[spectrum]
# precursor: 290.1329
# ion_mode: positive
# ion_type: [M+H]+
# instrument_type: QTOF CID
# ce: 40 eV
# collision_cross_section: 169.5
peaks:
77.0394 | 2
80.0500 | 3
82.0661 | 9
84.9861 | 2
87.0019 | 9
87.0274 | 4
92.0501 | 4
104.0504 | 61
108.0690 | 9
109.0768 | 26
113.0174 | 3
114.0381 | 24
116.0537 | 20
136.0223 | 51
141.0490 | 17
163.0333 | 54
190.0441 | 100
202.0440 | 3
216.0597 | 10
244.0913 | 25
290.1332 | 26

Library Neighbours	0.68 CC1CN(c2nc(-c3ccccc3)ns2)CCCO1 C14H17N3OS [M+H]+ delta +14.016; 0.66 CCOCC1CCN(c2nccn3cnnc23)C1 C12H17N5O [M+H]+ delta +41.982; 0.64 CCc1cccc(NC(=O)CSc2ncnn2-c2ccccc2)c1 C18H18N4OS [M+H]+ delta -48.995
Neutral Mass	289.1249
Formula	C15H19N3OS
Precursor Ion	C15H20N3OS+
Fragments	244.0913 C13H14N3S+; 216.0597 C11H10N3S+; 190.0441 C9H8N3S+; 163.0333 C8H7N2S+; 87.0019 C2H3N2S+
Neutral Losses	C2H6O (ethanol) to 244.0913
Smiles	CCOC1CCN(c2nc(-c3ccccc3)ns2)CC1
